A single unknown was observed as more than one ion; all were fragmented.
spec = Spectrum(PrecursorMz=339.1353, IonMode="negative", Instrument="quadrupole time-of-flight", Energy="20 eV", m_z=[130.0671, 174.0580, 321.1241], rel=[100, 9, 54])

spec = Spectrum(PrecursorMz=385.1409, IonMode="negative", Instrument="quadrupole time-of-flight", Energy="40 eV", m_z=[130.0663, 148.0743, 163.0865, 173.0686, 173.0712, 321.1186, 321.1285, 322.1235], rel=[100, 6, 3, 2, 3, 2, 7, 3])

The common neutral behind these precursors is 340.1426 from 339.1353 as [M-H]-; 340.1427 from 385.1409 as [M+HCOO]-.
{"formula": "C19H20N2O4", "fragments": "from the [M-H]- precursor, 321.1241 C19H17N2O3-, 174.0580 C10H8NO2-, 130.0671 C9H8N-", "smiles": "O=C(NCCc1ccc2c(c1)OCO2)NC1c2ccccc2CC1O"}
